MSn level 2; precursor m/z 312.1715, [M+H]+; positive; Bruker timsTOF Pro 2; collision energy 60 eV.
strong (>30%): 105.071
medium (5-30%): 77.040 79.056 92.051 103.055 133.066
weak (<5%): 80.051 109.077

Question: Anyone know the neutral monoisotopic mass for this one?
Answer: 311.1634
Question: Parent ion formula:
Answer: C18H22N3O2+
Question: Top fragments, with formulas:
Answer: 133.066 C9H9O+; 105.071 C8H9+; 103.055 C8H7+; 92.051 C6H6N+; 77.040 C6H5+
Question: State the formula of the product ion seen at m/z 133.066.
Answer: C9H9O+
Question: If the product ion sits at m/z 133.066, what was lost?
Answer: C9H13N3O
Question: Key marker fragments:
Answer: 77.040 = phenyl
Question: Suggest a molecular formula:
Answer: C18H21N3O2
Question: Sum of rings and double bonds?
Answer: 10
Question: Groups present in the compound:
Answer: amide; benzene ring; pyridine
Question: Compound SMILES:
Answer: Cc1cc(C)cc(C(=O)NCCC(=O)NCc2cccnc2)c1
Question: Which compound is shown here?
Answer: 3-[(3,5-dimethylphenyl)formamido]-N-[(pyridin-3-yl)methyl]propanamide
